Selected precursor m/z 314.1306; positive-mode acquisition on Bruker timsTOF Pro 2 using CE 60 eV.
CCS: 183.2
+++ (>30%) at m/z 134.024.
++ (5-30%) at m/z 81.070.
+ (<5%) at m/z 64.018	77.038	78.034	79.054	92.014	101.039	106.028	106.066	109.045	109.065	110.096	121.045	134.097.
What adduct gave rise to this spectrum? [M+H]+. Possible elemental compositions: C12H19F4N3S (-0.8 ppm), C17H16FN3O2 (+2.1 ppm), C10H21F2N5S2 (+8.6 ppm), C10H21FN3O5P (+9.7 ppm), C15H15F4N3 (+9.9 ppm); 35 CHNOPSFCl formulas within 10 ppm. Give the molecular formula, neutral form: C17H16FN3O2. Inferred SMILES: Cc1oc(C#N)cc1C(=O)N1CCNC(c2cccc(F)c2)C1.
